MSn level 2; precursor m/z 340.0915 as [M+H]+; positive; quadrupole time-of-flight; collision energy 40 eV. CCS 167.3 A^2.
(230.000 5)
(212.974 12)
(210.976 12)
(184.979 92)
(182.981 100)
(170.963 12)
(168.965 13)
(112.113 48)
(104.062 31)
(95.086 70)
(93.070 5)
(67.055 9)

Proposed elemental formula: C16H22BrNO2
Annotated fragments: 210.976 C9H8BrO+; 182.981 C8H8Br+; 168.965 C7H6Br+; 112.113 C7H14N+; 104.062 C8H8+; 95.086 C7H11+; 93.070 C7H9+; 67.055 C5H7+
Inferred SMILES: O=C(CCc1ccccc1Br)NCC1CCCC(O)C1
